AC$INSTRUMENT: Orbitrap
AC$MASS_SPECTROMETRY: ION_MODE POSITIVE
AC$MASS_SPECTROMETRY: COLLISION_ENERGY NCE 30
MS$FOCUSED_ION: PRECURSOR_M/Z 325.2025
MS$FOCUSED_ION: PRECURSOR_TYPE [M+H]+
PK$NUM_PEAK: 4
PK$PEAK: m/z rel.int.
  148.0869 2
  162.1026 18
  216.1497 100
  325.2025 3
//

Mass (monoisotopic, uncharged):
324.1950
State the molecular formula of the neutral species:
C19H24N4O
Interpreted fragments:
216.1497 C13H18N3+; 162.1026 C9H12N3+
SMILES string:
Cc1cccc(OCC2CCCN(c3cc(C4CC4)ncn3)C2)n1
